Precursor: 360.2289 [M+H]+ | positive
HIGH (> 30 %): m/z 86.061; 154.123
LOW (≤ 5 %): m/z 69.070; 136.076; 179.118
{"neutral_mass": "359.2209", "formula": "C20H29N3O3", "precursor_ion": "C20H30N3O3+", "smiles": "O=C(C1COCCN1C1CCCC1)N1CCN(c2ccc(O)cc2)CC1", "instrument": "Bruker timsTOF Pro 2", "collision_energy": "60 eV", "ccs": "192.4"}
